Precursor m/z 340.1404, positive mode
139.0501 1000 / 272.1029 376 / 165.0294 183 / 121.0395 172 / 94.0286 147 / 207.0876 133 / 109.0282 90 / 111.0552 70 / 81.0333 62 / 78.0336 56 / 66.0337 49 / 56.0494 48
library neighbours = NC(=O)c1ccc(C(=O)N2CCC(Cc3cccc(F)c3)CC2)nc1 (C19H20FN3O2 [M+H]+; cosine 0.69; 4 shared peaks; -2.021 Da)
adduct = [M+H]+
candidate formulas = C17H17N5O3 (0.0 ppm), C16H21NO7 (+3.9 ppm), C14H24ClF2N3S (-4.8 ppm); 24 CHNOPSFCl formulas within 5 ppm
formula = C17H17N5O3
smiles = N(C(=O)NNC(=O)c1ccc(Cn2cccn2)o1)c1ccc(C)cc1
instrument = Orbitrap ID-X
collision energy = stepped or merged NCE 15/20/60
